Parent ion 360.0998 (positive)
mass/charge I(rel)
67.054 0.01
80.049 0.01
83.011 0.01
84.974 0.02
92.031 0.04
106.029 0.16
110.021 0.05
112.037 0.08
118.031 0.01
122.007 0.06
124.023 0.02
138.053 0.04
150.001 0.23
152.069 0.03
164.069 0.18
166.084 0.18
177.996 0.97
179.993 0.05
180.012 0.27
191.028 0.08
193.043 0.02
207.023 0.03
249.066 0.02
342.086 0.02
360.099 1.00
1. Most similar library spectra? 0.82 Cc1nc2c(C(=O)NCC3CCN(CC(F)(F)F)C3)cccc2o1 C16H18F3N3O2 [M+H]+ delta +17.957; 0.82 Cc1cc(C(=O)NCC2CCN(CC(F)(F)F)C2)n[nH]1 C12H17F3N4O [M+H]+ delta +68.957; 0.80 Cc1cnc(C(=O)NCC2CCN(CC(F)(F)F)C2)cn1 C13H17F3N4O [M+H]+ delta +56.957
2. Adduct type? [M+H]+
3. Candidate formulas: C11H19ClF5NO4 (+0.7 ppm), C17H20ClF2NOS (+0.8 ppm), C15H16F3N3O2S (+2.8 ppm), C11H23FN3O3PS2 (+6.3 ppm); 108 CHNOPSFCl formulas within 10 ppm
4. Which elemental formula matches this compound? C15H16F3N3O2S
5. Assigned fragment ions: 180.012 C8H6NO2S+; 177.996 C8H4NO2S+; 166.084 C7H11F3N+; 164.069 C7H9F3N+; 150.001 C7H4NOS+
6. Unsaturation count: 8
7. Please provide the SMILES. O=C(NCC1CCN(CC(F)(F)F)C1)c1csc(-c2ccoc2)n1
8. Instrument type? Bruker timsTOF Pro 2
9. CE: 20/40/60 eV combined
10. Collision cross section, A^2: 178.1
